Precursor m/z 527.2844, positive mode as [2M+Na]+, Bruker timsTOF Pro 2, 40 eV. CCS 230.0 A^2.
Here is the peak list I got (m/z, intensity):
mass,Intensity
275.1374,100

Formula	C13H20N2O3
Smiles	CC(C)(C)n1nc(C(=O)OCCO)cc1C1CC1
